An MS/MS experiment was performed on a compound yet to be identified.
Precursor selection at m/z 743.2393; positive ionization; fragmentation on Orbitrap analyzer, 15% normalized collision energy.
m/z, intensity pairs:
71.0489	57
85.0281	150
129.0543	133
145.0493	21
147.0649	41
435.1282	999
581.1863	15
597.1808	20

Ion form [M+H]+; neutral M computed as 743.2393 - 1.0073 = 742.2320.
Within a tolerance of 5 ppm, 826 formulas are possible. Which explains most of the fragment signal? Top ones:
C33H42O19 0.0 ppm, 100%
C35H45ClFO12P -0.1 ppm, 100%
C33H47ClF3O9PS +0.2 ppm, 100%
C29H53Cl2O13PS -0.2 ppm, 100%
Coverage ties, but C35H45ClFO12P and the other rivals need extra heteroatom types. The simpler C33H42O19 is right (0.0 ppm; RDBE 13).
Subformula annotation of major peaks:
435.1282 C21H23O10+, loss of C12H20O9
147.0649 C6H11O4+, loss of C27H32O15
129.0543 C6H9O3+, loss of C27H34O16
85.0281 C4H5O2+, loss of C29H38O17
71.0489 C4H7O+, loss of C29H36O18
Chemotaxonomic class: Flavonoids / Flavonoid glycosides
Confirmed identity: Troxerutin, C33H42O19, CC1OC(OCC2OC(Oc3c(-c4ccc(OCCO)c(OCCO)c4)oc4cc(OCCO)cc(O)c4c3=O)C(O)C(O)C2O)C(O)C(O)C1O
